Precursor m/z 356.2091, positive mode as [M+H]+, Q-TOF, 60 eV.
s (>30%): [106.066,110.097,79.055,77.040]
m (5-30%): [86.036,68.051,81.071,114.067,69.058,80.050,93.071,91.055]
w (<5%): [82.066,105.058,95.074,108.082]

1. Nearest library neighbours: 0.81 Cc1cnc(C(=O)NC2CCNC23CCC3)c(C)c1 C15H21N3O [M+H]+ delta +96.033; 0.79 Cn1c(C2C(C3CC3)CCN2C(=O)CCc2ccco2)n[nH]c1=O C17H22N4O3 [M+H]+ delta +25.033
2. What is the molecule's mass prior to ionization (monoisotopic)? 355.2008
3. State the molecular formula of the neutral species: C19H25N5O2
4. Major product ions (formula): 110.097 C7H12N+, 106.066 C7H8N+, 79.055 C6H7+
5. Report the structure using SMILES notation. CCn1c(C2C(C3CC3)CCN2C(=O)c2[nH]ccc2C2CC2)n[nH]c1=O
